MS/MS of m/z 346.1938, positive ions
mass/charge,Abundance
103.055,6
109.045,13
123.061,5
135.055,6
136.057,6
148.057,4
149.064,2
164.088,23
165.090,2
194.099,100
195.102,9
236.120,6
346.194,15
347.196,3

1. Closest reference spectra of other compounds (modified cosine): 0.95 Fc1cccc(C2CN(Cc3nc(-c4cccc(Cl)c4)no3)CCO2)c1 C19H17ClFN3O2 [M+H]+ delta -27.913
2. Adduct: [M+H]+
3. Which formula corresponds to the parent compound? C19H24FN3O2
4. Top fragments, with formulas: 236.120 C12H15FN3O+, 194.099 C11H13FNO+, 164.088 C10H11FN+, 148.057 C9H7FN+, 136.057 C8H7FN+, 135.055 C7H7N2O+, 123.061 C8H8F+, 109.045 C7H6F+
5. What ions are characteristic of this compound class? 109.045 = fluorobenzyl
6. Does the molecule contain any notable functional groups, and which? tertiary amine, benzene ring, morpholine, aryl fluoride
7. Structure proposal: Fc1ccccc1C1CN(Cc2noc(C3CCCCC3)n2)CCO1
8. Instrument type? Bruker timsTOF Pro 2
9. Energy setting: 20/40/60 eV combined
10. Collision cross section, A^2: 188.7
